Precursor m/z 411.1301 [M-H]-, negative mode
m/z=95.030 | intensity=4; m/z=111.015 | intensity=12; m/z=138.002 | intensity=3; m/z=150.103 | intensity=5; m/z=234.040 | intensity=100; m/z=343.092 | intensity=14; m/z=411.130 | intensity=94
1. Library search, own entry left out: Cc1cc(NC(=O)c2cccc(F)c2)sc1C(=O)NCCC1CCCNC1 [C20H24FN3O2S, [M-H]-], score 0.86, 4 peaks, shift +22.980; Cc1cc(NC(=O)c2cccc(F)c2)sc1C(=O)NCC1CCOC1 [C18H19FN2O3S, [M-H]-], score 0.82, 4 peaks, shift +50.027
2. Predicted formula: C21H21FN4O2S
3. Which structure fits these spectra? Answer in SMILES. Cc1cc(NC(=O)c2cccc(F)c2)sc1C(=O)N1CCCCC1c1ncc[nH]1
4. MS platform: Bruker timsTOF Pro 2
5. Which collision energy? stepped 20/40/60 eV
6. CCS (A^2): 201.8
